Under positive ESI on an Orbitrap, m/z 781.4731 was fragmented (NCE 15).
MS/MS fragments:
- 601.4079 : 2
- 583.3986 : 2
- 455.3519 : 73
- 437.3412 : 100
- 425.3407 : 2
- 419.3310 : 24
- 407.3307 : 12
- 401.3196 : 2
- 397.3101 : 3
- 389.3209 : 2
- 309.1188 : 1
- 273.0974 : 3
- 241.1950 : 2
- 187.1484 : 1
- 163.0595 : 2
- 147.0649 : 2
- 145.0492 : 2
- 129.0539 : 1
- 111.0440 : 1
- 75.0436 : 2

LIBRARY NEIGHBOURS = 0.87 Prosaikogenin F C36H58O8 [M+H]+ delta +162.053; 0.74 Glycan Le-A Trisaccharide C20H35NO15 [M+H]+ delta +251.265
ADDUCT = [M+H]+
NEUTRAL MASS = 780.4660
FORMULA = C42H68O13
PRECURSOR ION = C42H69O13+
CLASS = Prenol lipids
NAME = saikosaponin B
SMILES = CC1OC(OC2CCC3(C)C(CCC4(C)C3C=CC3=C5CC(C)(C)CCC5(CO)C(O)CC34C)C2(C)CO)C(O)C(OC2OC(CO)C(O)C(O)C2O)C1O
MAIN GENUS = Bupleurum
